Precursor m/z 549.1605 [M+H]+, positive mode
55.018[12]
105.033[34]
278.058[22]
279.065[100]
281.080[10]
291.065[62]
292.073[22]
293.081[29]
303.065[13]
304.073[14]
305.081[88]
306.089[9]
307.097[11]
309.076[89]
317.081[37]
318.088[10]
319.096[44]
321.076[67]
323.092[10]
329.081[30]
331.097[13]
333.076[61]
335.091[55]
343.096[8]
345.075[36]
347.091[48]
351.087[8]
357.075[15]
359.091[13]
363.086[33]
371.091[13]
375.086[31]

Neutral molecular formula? C26H28O13. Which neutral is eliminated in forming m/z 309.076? C8H16O8. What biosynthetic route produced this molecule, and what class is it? Shikimates and Phenylpropanoids > Flavonoids. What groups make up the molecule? phenol; alcohol; benzene ring. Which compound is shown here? Chrysin 6-C-arabinoside 8-C-glucoside. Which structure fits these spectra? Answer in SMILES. O=c1cc(-c2ccccc2)oc2c(C3OC(CO)C(O)C(O)C3O)c(O)c(C3OCC(O)C(O)C3O)c(O)c12. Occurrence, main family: Lamiaceae. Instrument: Orbitrap ID-X. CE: NCE 60%.
